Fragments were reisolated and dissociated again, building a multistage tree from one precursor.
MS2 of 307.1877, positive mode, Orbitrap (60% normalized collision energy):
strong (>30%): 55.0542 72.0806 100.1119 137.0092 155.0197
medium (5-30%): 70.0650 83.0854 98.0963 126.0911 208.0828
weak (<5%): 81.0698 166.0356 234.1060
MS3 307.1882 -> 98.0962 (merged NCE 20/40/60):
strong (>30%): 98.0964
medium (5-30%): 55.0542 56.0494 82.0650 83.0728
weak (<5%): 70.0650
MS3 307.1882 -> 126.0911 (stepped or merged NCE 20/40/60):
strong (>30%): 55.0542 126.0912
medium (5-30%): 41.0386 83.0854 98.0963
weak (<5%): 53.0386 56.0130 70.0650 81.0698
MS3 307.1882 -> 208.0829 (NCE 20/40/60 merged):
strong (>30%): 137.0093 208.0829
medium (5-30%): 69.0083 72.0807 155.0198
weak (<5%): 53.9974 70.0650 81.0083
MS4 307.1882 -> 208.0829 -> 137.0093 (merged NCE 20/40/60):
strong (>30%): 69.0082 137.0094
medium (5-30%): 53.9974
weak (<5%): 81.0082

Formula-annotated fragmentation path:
C14H23N6O2+ -(C8H11N5O2)-> C6H12N+
C14H23N6O2+ -(C7H11N5O)-> C7H12NO+
C14H23N6O2+ -(C6H13N)-> C8H10N5O2+ -(C4H9N)-> C4HN4O2+
In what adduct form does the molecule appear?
[M+H]+
State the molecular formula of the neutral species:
C14H22N6O2
SMILES:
O=C(Nc1n[nH]nc1C(=O)N1CCCC1)N1CCCCCC1
Annotated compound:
N-[4-(pyrrolidine-1-carbonyl)-1H-1,2,3-triazol-5-yl]azepane-1-carboxamide
